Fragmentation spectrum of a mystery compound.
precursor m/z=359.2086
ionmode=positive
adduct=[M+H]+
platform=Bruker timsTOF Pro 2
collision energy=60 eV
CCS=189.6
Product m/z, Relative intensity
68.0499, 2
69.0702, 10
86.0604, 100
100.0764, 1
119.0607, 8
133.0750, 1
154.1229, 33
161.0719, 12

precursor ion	C19H27N4O3+
formula	C19H26N4O3
smiles	O=C(NCCn1c(=O)[nH]c2ccccc21)C1COCCN1CC1CCC1
